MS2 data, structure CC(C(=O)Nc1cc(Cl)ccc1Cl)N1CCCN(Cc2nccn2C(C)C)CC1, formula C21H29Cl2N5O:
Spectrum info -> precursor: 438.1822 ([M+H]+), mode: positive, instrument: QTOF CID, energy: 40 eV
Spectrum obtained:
s (over 30%): 328.099 [C15H20Cl2N3O+]	123.093 [C7H11N2+]	112.101 [C6H12N2+]	81.046 [C4H5N2+] | m (5 to 30%): 285.056 [C13H15Cl2N2O+]	271.040 [C12H13Cl2N2O+]	259.041 [C11H13Cl2N2O+]	254.014 [C12H10Cl2NO+]	139.124 [C8H15N2+]	96.082 [C6H10N+]	84.082 [C5H10N+] | w (up to 5%): 438.183 [C21H30Cl2N5O+]	249.208 [C14H25N4+]	188.004 [C8H8Cl2N+]	99.093 [C5H11N2+]
Ion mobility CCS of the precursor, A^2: 205.5
